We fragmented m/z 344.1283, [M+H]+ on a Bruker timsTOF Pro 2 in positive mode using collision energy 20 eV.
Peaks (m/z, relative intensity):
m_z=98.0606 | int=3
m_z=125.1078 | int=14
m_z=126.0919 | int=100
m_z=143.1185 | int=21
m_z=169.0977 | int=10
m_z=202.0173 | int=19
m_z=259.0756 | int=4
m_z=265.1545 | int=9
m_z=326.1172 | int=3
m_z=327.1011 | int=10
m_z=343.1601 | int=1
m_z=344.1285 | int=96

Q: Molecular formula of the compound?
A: C14H21N3O5S
Q: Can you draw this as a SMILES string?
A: Cc1oc(C)c(S(N)(=O)=O)c1C(=O)NCCCN1CCCC1=O
Q: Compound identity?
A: 2,5-dimethyl-N-[3-(2-oxopyrrolidin-1-yl)propyl]-4-sulfamoylfuran-3-carboxamide
